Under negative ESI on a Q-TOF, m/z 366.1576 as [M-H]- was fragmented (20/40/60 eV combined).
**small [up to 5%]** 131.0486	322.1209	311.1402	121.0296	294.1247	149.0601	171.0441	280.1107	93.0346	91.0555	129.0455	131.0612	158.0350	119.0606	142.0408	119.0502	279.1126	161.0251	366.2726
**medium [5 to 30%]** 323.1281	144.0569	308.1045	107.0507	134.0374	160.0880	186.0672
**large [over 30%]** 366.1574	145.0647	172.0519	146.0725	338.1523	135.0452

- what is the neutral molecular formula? C19H21N5O3
- Rings/DBs: 12
- Tentative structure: C(=O)(CCc1ccc(OC)c(OC)c1)Nc1cc(-n2cnnn2)ccc1C
